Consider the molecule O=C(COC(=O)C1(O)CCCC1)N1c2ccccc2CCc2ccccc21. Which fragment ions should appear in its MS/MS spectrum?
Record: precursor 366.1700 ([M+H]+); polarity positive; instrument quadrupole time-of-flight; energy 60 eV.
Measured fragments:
{"peakList": [[85.0655, 7, "C5H9O+"], [91.0548, 13, "C7H7+"], [95.0496, 10, "C6H7O+"], [130.0655, 8, "C9H8N+"], [180.0813, 37, "C13H10N+"], [192.0807, 26, "C14H10N+"], [193.0890, 100, "C14H11N+"], [196.1124, 12, "C14H14N+"], [204.0811, 9, "C15H10N+"], [206.0969, 28, "C15H12N+"], [207.1040, 19], [208.1123, 61, "C15H14N+"], [217.0888, 10, "C16H11N+"], [218.0967, 13, "C16H12N+"], [220.0761, 16, "C15H10NO+"], [236.1073, 8, "C16H14NO+"]]}
CCS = 189.0
